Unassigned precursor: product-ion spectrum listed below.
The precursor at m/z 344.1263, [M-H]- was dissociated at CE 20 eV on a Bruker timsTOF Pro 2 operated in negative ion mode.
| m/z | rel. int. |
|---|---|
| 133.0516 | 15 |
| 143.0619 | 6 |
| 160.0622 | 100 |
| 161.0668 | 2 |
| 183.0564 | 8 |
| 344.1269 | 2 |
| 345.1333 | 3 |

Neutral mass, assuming [M-H]-: 344.1263 + 1.0073 = 345.1336 Da.
formula_candidates=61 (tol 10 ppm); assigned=C18H15N7O; error=-0.7 ppm; rdbe=15
So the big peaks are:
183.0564 C11H7N2O-, loss of C7H7N5
160.0622 C7H6N5-, loss of C11H8N2O
Possible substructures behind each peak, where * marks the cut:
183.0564 *C(=O)NCc1ccnc2ccccc12
160.0622 *Nc1cccnc1-n1cncn1
Best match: O=C(NCc1ccnc2ccccc12)Nc1cccnc1-n1cncn1 [C18H15N7O]
